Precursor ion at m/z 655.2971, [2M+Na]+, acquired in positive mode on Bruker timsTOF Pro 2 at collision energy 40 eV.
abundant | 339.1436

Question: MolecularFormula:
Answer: C16H20N4O3
Question: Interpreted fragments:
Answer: 339.1436 C16H20N4NaO3+
